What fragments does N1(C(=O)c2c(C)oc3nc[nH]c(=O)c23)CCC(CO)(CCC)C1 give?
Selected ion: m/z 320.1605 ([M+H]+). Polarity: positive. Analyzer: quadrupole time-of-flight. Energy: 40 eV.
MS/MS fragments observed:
strong (>30%): 177.0303 [C8H5N2O3+]
medium (5-30%): 122.0245 150.0196 195.0410
weak (<5%): 80.0134 126.1286 [C8H16N+]
